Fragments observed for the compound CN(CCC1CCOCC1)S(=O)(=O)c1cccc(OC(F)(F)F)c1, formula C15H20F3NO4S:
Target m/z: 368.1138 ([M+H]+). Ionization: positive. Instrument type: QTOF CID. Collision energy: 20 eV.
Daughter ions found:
* 268.0252 100 <C9H9F3NO3S+>
* 113.0964 53 <C7H13O+>
* 368.1138 13 <C15H21F3NO4S+>
* 128.1074 13 <C7H14NO+>
* 224.9834 9 <C7H4F3O3S+>
* 95.0858 5 <C7H11+>
* 256.0254 3 <C8H9F3NO3S+>
* 142.1229 3 <C8H16NO+>
* 143.1311 2 <C8H17NO+>
